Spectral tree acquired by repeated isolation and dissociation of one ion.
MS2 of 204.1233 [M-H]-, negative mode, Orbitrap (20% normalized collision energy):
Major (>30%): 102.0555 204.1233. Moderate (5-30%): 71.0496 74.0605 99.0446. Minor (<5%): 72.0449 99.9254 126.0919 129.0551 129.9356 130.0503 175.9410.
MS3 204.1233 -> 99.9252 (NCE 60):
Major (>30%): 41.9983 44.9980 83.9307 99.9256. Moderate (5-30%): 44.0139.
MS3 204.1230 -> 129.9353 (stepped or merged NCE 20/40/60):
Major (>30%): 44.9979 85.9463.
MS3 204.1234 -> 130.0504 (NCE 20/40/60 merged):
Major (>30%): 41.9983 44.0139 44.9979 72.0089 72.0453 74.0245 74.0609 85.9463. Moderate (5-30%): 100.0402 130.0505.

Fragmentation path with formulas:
C9H18NO4- -(C4H10O)-> C5H8NO3-
Formula	C9H19NO4
Class	Lipids and lipid-like molecules > Fatty Acyls > Fatty amides
Smiles	CC(C)(CO)C(O)C(=O)NCCCO
